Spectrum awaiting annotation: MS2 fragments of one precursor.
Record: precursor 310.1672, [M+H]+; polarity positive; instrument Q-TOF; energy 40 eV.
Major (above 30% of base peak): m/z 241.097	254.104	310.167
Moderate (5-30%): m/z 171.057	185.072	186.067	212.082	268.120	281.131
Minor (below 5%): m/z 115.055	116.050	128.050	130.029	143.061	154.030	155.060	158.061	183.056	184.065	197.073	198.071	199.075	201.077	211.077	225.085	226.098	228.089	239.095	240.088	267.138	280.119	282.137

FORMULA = C17H19N5O
SMILES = Cn1nc(-c2nnc3n2CC(C)(C)CC3)c2ccccc2c1=O
